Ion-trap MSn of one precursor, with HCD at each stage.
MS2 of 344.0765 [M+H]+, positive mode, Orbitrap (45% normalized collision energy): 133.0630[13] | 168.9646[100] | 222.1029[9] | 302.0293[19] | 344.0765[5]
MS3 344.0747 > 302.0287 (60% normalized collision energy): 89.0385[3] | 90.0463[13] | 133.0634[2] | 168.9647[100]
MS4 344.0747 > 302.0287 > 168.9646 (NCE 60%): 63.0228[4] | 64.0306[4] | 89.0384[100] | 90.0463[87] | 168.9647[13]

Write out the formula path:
C17H19BrN3+ -(C3H6)-> C14H13BrN3+ -(C7H7N3)-> C7H6Br+
- Which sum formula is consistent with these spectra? C17H18BrN3
- Proper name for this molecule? N-[(4-BROMOPHENYL)METHYL]-1-(PROPAN-2-YL)-1H-1,3-BENZODIAZOL-2-AMINE
- Suggested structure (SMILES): c1cc(CNc2nc3ccccc3n2C(C)C)ccc1Br
